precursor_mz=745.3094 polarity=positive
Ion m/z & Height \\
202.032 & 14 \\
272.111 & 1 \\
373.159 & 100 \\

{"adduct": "[2M+H]+", "formula": "C20H24N2O3S", "smiles": "Cc1nc(-c2ccc(C(=O)N3CC(C)OC4(CCOCC4)C3)cc2)cs1", "name": "2-methyl-4-[4-(2-methyl-1,3-thiazol-4-yl)benzoyl]-1,9-dioxa-4-azaspiro[5.5]undecane", "instrument": "Bruker timsTOF Pro 2", "collision_energy": "40 eV", "ccs": "279.1"}
